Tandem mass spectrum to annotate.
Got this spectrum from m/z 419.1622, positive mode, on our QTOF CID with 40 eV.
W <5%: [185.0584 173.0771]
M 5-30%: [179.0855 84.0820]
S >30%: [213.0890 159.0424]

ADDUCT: [M+H]+
FRAGMENTS: 213.0890 C12H12F3+; 159.0424 C8H6F3+; 84.0820 C5H10N+
FORMULA: C19H25F3N2O3S
RDBE: 7
NAME: N-(1-{1-[3-(trifluoromethyl)phenyl]cyclopentanecarbonyl}piperidin-3-yl)methanesulfonamide
SMILES: CS(=O)(=O)NC1CCCN(C(=O)C2(c3cccc(C(F)(F)F)c3)CCCC2)C1
